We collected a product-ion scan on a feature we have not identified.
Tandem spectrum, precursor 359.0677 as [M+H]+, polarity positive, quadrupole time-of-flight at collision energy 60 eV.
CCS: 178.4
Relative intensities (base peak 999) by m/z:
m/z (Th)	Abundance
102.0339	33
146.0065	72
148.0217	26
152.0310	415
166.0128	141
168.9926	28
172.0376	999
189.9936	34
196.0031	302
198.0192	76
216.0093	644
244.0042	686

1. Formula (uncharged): C15H13F3N2O3S
2. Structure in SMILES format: Cc1c(C(=O)N2CCC(C(=O)O)C2)sc2nc(C(F)(F)F)ccc12
